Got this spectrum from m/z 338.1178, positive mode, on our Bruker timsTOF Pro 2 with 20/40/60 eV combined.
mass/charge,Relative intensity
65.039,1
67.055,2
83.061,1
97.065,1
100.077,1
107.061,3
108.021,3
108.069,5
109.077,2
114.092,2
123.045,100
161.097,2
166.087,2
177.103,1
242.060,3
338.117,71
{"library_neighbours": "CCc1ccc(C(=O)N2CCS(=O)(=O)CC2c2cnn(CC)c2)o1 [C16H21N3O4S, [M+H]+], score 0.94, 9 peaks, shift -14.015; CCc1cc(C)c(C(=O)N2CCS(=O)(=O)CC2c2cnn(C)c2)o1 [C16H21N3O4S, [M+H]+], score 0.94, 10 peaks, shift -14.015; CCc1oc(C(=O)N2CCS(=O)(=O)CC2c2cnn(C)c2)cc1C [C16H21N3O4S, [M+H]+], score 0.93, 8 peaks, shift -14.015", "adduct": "[M+H]+", "formula": "C15H19N3O4S", "precursor_ion": "C15H20N3O4S+", "fragments": "123.045 C7H7O2+, 108.069 C6H8N2+", "groups": "amide, sulfone, furan, pyrazole", "name": "4-(5-ethylfuran-2-carbonyl)-3-(1-methyl-1H-pyrazol-4-yl)-1lambda6-thiomorpholine-1,1-dione", "smiles": "c1(CC)ccc(C(=O)N2CCS(=O)(=O)CC2c2cnn(C)c2)o1"}
